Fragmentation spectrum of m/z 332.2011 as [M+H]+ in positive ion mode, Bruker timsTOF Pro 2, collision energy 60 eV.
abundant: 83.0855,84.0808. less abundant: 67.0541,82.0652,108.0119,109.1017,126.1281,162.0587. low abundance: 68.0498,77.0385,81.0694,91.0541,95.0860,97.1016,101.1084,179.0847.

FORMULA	C15H29N3O3S
SMILES	CS(=O)(=O)N1CCC(CNC(=O)C(N)CC2CCCCC2)C1
